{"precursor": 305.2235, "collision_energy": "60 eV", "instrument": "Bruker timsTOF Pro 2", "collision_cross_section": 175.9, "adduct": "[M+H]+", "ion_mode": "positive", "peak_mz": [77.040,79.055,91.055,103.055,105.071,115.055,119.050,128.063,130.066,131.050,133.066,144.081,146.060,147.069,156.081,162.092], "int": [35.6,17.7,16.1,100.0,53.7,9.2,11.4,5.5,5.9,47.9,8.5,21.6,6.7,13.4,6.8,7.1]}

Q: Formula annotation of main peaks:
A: 147.069 C9H9NO+, 144.081 C10H10N+, 131.050 C9H7O+, 105.071 C8H9+, 103.055 C8H7+, 91.055 C7H7+, 79.055 C6H7+, 77.040 C6H5+
Q: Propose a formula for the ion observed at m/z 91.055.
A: C7H7+
Q: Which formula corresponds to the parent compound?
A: C18H28N2O2
Q: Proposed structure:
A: CNC(=O)c1cccc(CCNC2CC(C)(C)OC2(C)C)c1
